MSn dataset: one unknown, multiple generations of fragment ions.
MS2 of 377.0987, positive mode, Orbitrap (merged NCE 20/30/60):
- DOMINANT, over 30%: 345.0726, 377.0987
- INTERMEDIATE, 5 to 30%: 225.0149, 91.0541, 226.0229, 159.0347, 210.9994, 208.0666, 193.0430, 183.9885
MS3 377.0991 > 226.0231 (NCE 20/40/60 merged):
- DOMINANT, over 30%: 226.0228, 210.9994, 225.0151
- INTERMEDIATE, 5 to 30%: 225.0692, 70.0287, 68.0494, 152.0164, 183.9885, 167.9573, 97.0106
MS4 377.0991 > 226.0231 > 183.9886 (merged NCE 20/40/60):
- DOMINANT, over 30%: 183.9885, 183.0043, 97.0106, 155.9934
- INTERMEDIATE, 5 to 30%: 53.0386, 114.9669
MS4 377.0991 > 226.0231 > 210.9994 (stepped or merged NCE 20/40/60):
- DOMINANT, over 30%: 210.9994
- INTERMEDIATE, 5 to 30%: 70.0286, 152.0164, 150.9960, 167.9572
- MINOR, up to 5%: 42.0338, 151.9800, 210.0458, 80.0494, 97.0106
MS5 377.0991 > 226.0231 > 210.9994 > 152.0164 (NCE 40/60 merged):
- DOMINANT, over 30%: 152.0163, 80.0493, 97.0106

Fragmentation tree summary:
C18H21N2O3S2+ -(C9H11O2)-> C9H10N2OS2+ -(C2H4N)-> C7H6NOS2+
C18H21N2O3S2+ -(C9H11O2)-> C9H10N2OS2+ -(CH3)-> C8H7N2OS2+ -(CHNS)-> C7H6NOS+
ADDUCT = [M+H]+
FORMULA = C18H20N2O3S2
SMILES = COCCn1c(SCC(=O)c2ccccc2)nc2c(c1=O)SC(C)C2
